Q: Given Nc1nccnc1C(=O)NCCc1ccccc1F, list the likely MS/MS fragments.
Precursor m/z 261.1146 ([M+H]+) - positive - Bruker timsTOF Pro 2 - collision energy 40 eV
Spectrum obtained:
67.029 = 21; 77.039 = 55 = C6H5+; 94.040 = 1000 = C4H4N3+; 103.055 = 349 = C8H7+;
122.035 = 40 = C5H4N3O+; 123.061 = 278 = C8H8F+
